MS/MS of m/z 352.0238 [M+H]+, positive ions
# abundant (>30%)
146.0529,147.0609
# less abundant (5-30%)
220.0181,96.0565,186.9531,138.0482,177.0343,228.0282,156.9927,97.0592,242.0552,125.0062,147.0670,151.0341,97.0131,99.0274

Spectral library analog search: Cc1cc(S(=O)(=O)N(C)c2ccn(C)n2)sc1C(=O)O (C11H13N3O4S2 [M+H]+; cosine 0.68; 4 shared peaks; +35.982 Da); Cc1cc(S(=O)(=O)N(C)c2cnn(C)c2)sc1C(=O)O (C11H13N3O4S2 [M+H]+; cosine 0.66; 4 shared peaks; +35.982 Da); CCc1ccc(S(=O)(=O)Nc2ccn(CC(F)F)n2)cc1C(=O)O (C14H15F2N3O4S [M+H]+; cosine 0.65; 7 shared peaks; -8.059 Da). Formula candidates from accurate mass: C19H7F2NO2S (-0.1 ppm), C11H11F2N3O4S2 (+1.8 ppm), C18H6FNO6 (-4.0 ppm), C11H6FN7O4S (-5.9 ppm), C9H15ClFNO8S (-7.3 ppm); 125 CHNOPSFCl formulas within 10 ppm. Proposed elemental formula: C11H11F2N3O4S2. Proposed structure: Cc1sc(C(=O)O)cc1S(=O)(=O)Nc1ccn(CC(F)F)n1. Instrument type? Bruker timsTOF Pro 2. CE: 40 eV. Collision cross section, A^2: 173.1.
